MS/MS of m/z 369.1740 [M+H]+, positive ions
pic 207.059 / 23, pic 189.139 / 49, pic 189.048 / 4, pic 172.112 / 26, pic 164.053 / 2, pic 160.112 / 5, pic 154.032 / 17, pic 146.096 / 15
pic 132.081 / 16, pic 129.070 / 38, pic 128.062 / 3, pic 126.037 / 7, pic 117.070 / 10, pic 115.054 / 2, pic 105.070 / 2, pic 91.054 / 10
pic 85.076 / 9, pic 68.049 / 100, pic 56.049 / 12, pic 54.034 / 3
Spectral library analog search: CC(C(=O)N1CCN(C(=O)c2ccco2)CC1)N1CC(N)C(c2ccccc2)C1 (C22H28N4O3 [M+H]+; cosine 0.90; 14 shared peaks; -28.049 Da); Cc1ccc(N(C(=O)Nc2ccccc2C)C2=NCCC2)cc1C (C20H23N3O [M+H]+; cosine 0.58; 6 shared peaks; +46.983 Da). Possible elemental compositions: C20H24N4OS (-1.0 ppm), C21H25N2O2P (+3.7 ppm), C13H26F5N2O2P (+4.1 ppm), C15H19F3N8 (-4.8 ppm); 36 CHNOPSFCl formulas within 5 ppm. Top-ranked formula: C20H24N4OS. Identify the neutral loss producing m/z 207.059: C10H14N2. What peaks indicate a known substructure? 91.054 = benzyl/tropylium. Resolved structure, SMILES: c12nc(C(C)N3CC(N)C(c4ccccc4)C3)[nH]c(=O)c1c(C)c(C)s2. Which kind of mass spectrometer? Orbitrap ID-X. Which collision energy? NCE 60%.
